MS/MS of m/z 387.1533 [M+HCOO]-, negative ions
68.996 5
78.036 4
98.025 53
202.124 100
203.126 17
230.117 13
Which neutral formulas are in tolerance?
C17H21F3N2O2 (-1.2 ppm), C9H24Cl2N10 (-3.4 ppm), C11H26N4O6S (-6.5 ppm), C16H29Cl2FO2 (+6.5 ppm), C15H23FN4O2S (+7.4 ppm); 53 CHNOPSFCl formulas within 10 ppm
State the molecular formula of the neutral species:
C17H21F3N2O2
What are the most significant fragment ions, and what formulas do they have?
202.124 C13H16NO-; 98.025 C4H4NO2-; 68.996 CF3-
How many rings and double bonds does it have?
7
Which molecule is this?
5-oxo-N-(4-phenylbutan-2-yl)-1-(2,2,2-trifluoroethyl)pyrrolidine-3-carboxamide
Compound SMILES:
C(CC(C)NC(=O)C1CC(=O)N(CC(F)(F)F)C1)c1ccccc1
Instrument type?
Bruker timsTOF Pro 2
Which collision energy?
60 eV
Collision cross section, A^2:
190.9
